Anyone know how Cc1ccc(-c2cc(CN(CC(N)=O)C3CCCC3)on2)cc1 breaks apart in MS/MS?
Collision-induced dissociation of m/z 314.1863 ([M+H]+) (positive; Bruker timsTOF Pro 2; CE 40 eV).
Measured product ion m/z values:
mz | height
--- | ---
87.056 | 0.03
91.055 | 0.11
117.070 | 0.04
118.067 | 0.04
119.049 | 0.04
132.081 | 0.03
144.081 | 1.00
160.076 | 0.03
172.077 | 0.34
173.108 | 0.05
201.103 | 0.40
Collision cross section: 181.1
